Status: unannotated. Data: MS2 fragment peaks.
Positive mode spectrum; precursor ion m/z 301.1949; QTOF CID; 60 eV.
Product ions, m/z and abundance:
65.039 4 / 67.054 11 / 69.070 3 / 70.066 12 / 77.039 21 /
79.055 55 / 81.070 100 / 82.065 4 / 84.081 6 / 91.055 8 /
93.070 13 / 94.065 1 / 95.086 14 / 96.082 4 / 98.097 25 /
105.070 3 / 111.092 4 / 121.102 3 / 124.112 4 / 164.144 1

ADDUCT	[M+H]+
FORMULA	C15H28N2O2S
SMILES	CC1=CCCC(C)C1CN1CCC(NS(C)(=O)=O)CC1
